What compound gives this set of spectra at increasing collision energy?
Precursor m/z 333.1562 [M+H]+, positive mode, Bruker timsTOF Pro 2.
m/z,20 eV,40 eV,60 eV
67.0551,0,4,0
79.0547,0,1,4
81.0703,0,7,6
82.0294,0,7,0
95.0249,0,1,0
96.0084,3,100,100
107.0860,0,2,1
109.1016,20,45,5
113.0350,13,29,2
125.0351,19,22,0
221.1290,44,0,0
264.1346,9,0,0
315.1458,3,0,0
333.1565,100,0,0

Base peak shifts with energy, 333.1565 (C16H21N4O4+) first, then 96.0084 (C4H2NO2+) at the top of the ramp.
Q: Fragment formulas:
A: 221.1290 C12H17N2O2+, 125.0351 C5H5N2O2+, 113.0350 C4H5N2O2+, 109.1016 C8H13+, 96.0084 C4H2NO2+
Q: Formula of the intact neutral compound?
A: C16H20N4O4
Q: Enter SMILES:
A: O=C(NCC1CCC(CNC(=O)c2ccon2)CC1)c1ccon1
Q: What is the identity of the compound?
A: N-[(4-{[(1,2-oxazol-3-yl)formamido]methyl}cyclohexyl)methyl]-1,2-oxazole-3-carboxamide
